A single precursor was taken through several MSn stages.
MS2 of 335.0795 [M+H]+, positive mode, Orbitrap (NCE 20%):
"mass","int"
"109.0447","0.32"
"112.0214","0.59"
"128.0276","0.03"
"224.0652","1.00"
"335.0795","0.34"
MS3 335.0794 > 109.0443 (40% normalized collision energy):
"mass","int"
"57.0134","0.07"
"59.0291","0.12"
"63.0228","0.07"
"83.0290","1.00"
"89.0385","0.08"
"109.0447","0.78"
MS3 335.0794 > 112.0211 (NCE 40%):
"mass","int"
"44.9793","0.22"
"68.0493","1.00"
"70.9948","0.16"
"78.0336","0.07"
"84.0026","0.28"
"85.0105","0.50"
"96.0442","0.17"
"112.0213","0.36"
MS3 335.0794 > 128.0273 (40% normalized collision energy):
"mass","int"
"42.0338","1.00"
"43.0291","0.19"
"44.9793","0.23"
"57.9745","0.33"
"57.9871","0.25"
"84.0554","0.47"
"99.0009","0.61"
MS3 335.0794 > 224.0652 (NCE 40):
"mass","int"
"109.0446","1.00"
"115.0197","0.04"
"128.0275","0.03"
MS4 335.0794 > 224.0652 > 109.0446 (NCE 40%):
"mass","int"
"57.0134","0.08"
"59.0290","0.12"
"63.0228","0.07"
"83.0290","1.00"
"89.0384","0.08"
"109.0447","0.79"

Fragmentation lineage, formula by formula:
C15H16FN4S2+ -(C8H10N4S2)-> C7H6F+
C15H16FN4S2+ -(C10H10FN3S)-> C5H6NS+
C15H16FN4S2+ -(C11H10FNS)-> C4H6N3S+
C15H16FN4S2+ -(C5H5NS)-> C10H11FN3S+ -(C3H5N3S)-> C7H6F+
1. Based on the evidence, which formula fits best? C15H15FN4S2
2. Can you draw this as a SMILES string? Cc1nnc(SCc2ccccc2F)n1NCc1cccs1
3. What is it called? 3-[(2-fluorobenzyl)sulfanyl]-5-methyl-N-(2-thienylmethyl)-4H-1,2,4-triazol-4-amine
